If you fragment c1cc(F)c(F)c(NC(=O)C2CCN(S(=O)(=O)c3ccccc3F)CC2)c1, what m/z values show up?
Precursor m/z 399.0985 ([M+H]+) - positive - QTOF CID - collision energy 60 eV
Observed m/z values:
| m/z | rel. int. | ion |
|---|---|---|
| 74.0156 | 4 | C6H2+ |
| 75.0234 | 11 | C6H3+ |
| 82.0657 | 13 | C5H8N+ |
| 83.0294 | 3 |  |
| 95.0296 | 100 | C6H4F+ |
| 111.0244 | 12 |  |
| 123.0357 | 18 |  |
| 158.9914 | 50 | C6H4FO2S+ |
